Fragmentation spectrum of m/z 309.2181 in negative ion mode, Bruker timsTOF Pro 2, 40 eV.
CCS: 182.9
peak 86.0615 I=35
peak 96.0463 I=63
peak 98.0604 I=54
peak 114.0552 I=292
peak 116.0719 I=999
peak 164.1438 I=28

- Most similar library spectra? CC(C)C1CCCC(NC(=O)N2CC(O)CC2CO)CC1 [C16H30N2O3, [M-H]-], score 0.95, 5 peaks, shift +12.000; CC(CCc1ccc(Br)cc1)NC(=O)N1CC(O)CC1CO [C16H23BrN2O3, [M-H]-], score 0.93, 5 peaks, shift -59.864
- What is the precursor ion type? [M-H]-
- Neutral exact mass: 310.2256
- Elemental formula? C17H30N2O3
- Precursor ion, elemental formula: C17H29N2O3-
- Major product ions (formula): 116.0719 C5H10NO2-, 114.0552 C5H8NO2-, 98.0604 C5H8NO-, 96.0463 C5H6NO-, 86.0615 C4H8NO-
- Inferred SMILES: O=C(NC1CCC2(CCCCC2)CC1)N1CC(O)CC1CO
- What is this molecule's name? (2S,4S)-4-hydroxy-2-(hydroxymethyl)-N-{spiro[5.5]undecan-3-yl}pyrrolidine-1-carboxamide
